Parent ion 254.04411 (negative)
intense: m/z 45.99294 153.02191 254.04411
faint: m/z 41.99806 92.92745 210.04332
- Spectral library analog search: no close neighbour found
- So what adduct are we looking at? [M-H]-
- Formula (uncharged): C9H10ClN5O2
- What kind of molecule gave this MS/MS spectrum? Guanidines
- Which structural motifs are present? nitro; guanidine; pyridine; aryl chloride
- Any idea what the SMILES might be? O=[N+]([O-])NC1=NCCN1Cc1ccc(Cl)nc1
- Molecule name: Imidacloprid
- Instrument: Orbitrap ID-X
- Which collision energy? 20% (normalized)
